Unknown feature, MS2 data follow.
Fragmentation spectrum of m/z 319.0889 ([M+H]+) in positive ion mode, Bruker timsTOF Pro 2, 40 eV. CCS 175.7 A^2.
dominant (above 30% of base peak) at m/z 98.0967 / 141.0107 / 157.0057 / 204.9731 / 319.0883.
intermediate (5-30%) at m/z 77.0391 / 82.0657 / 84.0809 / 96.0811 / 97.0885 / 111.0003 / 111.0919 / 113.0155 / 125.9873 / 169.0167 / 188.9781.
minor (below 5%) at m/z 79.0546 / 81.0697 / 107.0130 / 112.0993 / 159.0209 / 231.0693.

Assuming [M+H]+, subtracting the adduct gives 319.0889 - 1.0073 = 318.0816 Da for the neutral.
Mass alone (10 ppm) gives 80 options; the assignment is C13H19ClN2O3S, error +3.6 ppm, RDBE 5.
Taking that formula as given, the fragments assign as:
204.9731 C7H6ClO3S+, loss of C6H14N2
141.0107 C7H6ClO+, loss of C6H14N2O2S
125.9873 C6H3ClO+, loss of C7H17N2O2S
111.0003 C6H4Cl+, loss of C7H16N2O3S
98.0967 C6H12N+, loss of C7H8ClNO3S
Interpreted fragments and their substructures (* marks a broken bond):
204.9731 *S(=O)(=O)c1ccc(OC)c(Cl)c1
141.0107 *c1ccc(OC)c(Cl)c1
125.9873 *Oc1ccc(*)cc1Cl
111.0003 *c1ccc(*)c(Cl)c1
Answer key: 3-chloro-4-methoxy-N-[(piperidin-3-yl)methyl]benzene-1-sulfonamide (C13H19ClN2O3S); SMILES COc1ccc(S(=O)(=O)NCC2CCCNC2)cc1Cl
Isomers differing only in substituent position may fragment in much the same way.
